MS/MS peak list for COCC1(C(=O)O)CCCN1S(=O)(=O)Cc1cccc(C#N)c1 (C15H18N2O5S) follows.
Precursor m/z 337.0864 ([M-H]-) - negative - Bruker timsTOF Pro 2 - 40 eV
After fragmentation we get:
257.129 6
179.004 12 C8H5NO2S-
160.040 14
159.034 2
158.082 98 C7H12NO3-
142.029 3
132.045 3
131.037 3
116.050 100 C8H6N-
115.042 5 C5H7O3-
102.035 20 C7H4N-
82.067 12 C5H8N-
Ion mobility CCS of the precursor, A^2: 172.7
